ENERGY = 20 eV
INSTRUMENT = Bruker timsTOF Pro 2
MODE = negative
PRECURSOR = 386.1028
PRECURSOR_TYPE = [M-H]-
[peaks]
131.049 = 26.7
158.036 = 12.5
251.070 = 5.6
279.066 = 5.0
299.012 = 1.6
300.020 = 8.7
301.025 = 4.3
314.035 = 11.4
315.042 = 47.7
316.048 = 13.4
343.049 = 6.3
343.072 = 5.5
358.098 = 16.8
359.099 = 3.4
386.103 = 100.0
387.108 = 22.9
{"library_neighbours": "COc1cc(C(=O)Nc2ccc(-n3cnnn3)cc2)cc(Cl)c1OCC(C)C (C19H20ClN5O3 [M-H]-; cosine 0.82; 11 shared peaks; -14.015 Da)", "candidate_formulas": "C14H27FNO4PS2 (-0.6 ppm), C18H18ClN5O3 (+0.7 ppm), C13H21ClF3N5OS (-1.7 ppm), C24H18FNOS (+2.0 ppm), C15H17F3N5O2P (+7.4 ppm); 133 CHNOPSFCl formulas within 10 ppm", "formula": "C18H18ClN5O3", "precursor_ion": "C18H17ClN5O3-", "rdbe": "12", "groups": "amide, methoxy, benzene ring, aryl chloride", "name": "3-chloro-5-methoxy-4-(propan-2-yloxy)-N-[3-(1H-1,2,3,4-tetrazol-1-yl)phenyl]benzamide", "smiles": "COc1cc(C(=O)Nc2cccc(-n3cnnn3)c2)cc(Cl)c1OC(C)C"}
